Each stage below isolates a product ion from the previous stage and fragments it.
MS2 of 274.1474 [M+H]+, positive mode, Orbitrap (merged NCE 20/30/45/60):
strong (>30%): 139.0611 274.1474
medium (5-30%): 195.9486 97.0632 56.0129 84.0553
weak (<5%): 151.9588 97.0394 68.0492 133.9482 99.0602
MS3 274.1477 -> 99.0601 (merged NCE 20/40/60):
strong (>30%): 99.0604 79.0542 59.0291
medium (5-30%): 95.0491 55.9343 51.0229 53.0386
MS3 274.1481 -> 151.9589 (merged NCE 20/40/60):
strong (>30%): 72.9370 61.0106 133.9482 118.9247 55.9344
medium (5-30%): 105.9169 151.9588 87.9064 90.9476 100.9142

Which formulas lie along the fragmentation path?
C11H18F2N5O+ -(C5H10FN5O)-> C6H8F+
Q: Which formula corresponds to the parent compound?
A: C11H17F2N5O
Q: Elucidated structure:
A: Cn1nncc1CNC(=O)NC1CCC(F)(F)CC1
Q: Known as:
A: 1-(4,4-difluorocyclohexyl)-3-[(1-methyl-1H-1,2,3-triazol-5-yl)methyl]urea
